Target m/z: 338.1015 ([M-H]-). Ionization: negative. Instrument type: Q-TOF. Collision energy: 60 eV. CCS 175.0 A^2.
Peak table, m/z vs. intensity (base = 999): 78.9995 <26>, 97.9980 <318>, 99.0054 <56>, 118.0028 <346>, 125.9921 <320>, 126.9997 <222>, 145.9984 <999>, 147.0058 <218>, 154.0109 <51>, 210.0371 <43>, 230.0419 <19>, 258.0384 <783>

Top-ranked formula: C17H16F3NO3. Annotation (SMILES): CN(C(=O)c1cc(F)c(F)c(O)c1F)C(CCO)c1ccccc1. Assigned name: 2,4,5-trifluoro-3-hydroxy-N-(3-hydroxy-1-phenylpropyl)-N-methylbenzamide.
